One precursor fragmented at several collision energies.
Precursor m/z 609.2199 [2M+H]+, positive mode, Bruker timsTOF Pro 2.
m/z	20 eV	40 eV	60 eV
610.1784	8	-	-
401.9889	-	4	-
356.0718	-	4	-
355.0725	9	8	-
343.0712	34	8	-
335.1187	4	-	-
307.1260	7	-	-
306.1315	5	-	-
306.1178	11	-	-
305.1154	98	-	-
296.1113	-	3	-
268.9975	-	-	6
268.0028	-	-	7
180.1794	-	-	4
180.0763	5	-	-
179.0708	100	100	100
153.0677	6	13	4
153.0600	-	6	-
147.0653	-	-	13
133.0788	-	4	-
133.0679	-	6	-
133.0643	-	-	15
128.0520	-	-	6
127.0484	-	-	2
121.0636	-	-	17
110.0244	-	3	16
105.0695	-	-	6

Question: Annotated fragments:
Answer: 179.0708 C10H11O3+, 153.0677 C7H9N2O2+, 133.0643 C9H9O+, 121.0636 C8H9O+, 110.0244 C5H4NO2+
Question: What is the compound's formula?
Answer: C15H16N2O5
Question: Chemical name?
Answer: 2-(4-{1-[(5-methyl-1,3-oxazol-4-yl)formamido]ethyl}phenoxy)acetic acid
Question: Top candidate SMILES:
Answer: Cc1ocnc1C(=O)NC(C)c1ccc(OCC(=O)O)cc1
